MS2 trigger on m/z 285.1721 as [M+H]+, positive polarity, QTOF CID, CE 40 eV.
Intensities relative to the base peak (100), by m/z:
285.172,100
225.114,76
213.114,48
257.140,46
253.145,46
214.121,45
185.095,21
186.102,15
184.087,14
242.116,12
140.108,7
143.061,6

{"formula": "C16H20N4O", "smiles": "COC1CCN(c2nc(-c3ccncc3)nc(C)c2C)C1", "name": "4-[(3S)-3-methoxypyrrolidin-1-yl]-5,6-dimethyl-2-(pyridin-4-yl)pyrimidine"}
